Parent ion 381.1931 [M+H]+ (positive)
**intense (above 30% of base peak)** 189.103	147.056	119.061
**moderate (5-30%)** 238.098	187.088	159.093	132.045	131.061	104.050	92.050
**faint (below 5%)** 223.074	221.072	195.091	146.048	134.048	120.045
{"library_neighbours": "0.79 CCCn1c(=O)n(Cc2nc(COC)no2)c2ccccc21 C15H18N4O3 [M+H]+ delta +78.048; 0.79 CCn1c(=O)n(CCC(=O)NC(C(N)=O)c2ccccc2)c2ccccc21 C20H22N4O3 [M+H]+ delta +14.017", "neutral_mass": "380.1848", "formula": "C21H24N4O3", "precursor_ion": "C21H25N4O3+", "smiles": "CN(C)C(=O)c1cccc(NC(=O)Cn2c(=O)n(CCC)c3ccccc32)c1", "name": "N,N-dimethyl-3-[2-(2-oxo-3-propyl-2,3-dihydro-1H-1,3-benzodiazol-1-yl)acetamido]benzamide", "instrument": "Bruker timsTOF Pro 2", "collision_energy": "60 eV", "ccs": "185.3"}
